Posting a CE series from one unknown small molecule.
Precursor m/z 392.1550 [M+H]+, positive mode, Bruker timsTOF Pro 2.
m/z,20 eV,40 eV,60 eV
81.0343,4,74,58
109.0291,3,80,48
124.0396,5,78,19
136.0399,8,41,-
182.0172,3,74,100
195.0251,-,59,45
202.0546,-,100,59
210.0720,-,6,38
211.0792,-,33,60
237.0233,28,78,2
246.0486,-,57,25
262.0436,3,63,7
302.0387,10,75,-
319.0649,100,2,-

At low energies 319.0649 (C16H13ClFN2O2+) dominates the spectrum; 182.0172 (C9H6ClFN+) does so at high energies.
fragments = 319.0649 C16H13ClFN2O2+, 302.0387 C16H10ClFNO2+, 237.0233 C11H7ClFN2O+, 182.0172 C9H6ClFN+, 136.0399 C7H6NO2+, 124.0396 C6H6NO2+, 109.0291 C6H5O2+
formula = C20H23ClFN3O2
smiles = CCN(CC)Cc1ccc(C(=O)NCCc2c[nH]c3cc(F)c(Cl)cc23)o1
